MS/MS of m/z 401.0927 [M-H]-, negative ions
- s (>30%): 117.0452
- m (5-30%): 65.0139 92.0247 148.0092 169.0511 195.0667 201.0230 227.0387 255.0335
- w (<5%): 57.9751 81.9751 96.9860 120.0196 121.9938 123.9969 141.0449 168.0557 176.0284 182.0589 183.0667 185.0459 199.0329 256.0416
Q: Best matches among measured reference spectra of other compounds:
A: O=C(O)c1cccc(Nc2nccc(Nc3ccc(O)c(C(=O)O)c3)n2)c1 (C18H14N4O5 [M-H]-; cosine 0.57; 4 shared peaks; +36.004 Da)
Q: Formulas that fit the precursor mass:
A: C15H25ClFO7P (-2.7 ppm), C19H14N8OS (-2.9 ppm), C13H13F3N8O4 (-3.0 ppm), C19H20ClN4O2P (-3.1 ppm), C10H23Cl2F3N6OS (+4.1 ppm); 106 CHNOPSFCl formulas within 5 ppm
Q: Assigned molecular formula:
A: C19H14N8OS
Q: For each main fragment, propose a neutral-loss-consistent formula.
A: 255.0335 C12H7N4OS-; 227.0387 C11H7N4S-; 195.0667 C11H7N4-
Q: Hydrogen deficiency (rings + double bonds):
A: 17
Q: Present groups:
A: thioether; benzene ring; pyrimidine
Q: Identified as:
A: 2-phenyl-5-{[(1-phenyl-1H-tetrazol-5-yl)sulfanyl]methyl}[1,2,4]triazolo[1,5-a]pyrimidin-7(4H)-one
Q: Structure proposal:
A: O=c1cc(CSc2nnnn2-c2ccccc2)nc2nc(-c3ccccc3)[nH]n12
Q: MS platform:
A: Orbitrap ID-X
Q: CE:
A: 60% (normalized)
